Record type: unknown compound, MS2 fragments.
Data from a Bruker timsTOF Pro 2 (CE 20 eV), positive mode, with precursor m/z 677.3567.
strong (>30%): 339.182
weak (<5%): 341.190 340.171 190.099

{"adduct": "[2M+H]+", "precursor_ion": "C38H45N8O4+", "formula": "C19H22N4O2", "groups": "alcohol, urea, benzene ring, pyridine, pyrrolidine", "smiles": "O=C(NC1CCN(c2ccccn2)C1)NC1c2ccccc2CC1O"}
